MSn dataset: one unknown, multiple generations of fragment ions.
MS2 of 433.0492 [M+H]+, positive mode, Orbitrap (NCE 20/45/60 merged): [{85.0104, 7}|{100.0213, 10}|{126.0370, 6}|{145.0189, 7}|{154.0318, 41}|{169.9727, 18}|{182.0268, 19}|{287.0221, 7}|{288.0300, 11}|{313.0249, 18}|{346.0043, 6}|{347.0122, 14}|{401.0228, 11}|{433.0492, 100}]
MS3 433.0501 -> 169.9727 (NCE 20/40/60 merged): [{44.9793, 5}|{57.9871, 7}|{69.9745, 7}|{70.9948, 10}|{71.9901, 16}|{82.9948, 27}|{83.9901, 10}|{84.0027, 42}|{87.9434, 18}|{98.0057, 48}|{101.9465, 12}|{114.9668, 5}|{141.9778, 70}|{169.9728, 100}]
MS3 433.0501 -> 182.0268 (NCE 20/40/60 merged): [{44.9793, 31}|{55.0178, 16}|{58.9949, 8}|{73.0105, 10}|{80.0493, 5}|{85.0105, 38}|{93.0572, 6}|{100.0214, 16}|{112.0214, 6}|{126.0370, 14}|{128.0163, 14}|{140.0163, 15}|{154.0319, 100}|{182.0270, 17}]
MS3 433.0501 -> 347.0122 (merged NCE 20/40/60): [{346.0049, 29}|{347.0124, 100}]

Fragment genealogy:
C17H16F3N2O4S2+ -(C11H12F3NO3)-> C6H4NOS2+
C17H16F3N2O4S2+ -(CH7FO3)-> C16H9F2N2OS2+
Deduce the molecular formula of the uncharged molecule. C17H15F3N2O4S2
Connectivity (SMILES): COC(=O)C(C)Sc1nc2c(c(=O)n1-c1ccc(OC(F)(F)F)cc1)SCC2
